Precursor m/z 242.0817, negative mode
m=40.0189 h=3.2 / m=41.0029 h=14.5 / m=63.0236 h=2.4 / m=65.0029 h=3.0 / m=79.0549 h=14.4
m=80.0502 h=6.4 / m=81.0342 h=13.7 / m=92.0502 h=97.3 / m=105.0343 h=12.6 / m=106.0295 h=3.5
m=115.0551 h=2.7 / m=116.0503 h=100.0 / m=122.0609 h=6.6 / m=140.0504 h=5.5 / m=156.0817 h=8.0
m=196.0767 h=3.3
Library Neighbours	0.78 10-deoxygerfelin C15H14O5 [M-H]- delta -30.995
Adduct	[M-H]-
Neutral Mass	243.0895
Candidate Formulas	C6H17N3O5S (+0.3 ppm), C9H14ClN5O (+1.2 ppm), C14H13NO3 (-2.3 ppm); 8 CHNOPSFCl formulas within 5 ppm
Formula	C14H13NO3
Rdbe	9
Smiles	c1(=O)cc(C)c(C(=O)O)c(C)n1-c1ccccc1
Instrument	Orbitrap ID-X
Collision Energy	60% (normalized)
